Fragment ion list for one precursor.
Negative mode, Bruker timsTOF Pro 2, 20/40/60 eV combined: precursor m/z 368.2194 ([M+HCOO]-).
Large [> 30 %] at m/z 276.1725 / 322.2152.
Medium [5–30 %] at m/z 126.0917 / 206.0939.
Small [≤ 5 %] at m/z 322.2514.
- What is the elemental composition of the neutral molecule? C17H29N3O3
- Proposed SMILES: CCOC1CC(O)(CNC(=O)Cc2c(C)nn(C)c2C)C1(C)C
